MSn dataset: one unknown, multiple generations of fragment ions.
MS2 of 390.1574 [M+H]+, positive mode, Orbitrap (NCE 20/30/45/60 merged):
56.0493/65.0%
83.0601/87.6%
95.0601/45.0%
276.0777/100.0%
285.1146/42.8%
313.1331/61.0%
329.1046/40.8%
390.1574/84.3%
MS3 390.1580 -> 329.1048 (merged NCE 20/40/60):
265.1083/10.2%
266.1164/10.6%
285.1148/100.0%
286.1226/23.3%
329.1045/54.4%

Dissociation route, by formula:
C18H21FN5O4+ -(C2H7NO)-> C16H14FN4O3+
formula	C18H20FN5O4
class	Naphthyridines
name	Gemifloxacin
smiles	CON=C1CN(c2nc3c(cc2F)c(=O)c(C(=O)O)cn3C2CC2)CC1CN
